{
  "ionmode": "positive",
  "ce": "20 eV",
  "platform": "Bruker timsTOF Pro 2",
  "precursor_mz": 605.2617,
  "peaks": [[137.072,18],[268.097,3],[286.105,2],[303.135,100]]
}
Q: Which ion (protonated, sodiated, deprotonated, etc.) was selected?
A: [2M+H]+
Q: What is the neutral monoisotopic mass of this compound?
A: 302.1267
Q: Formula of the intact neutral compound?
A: C16H18N2O4
Q: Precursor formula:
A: C32H37N4O8+
Q: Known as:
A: 2-[(3-carbamoylphenyl)carbamoyl]spiro[3.3]heptane-2-carboxylic acid
Q: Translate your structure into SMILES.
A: NC(=O)c1cccc(NC(=O)C2(C(=O)O)CC3(CCC3)C2)c1
